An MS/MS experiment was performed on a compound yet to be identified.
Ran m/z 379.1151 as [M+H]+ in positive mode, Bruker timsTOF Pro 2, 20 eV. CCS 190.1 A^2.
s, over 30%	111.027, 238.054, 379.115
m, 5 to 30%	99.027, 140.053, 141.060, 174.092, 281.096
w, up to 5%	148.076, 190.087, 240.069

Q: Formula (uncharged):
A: C18H22N2O3S2
Q: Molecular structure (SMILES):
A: CC(=O)N1c2ccc(S(=O)(=O)N(C)Cc3sccc3C)cc2CC1C
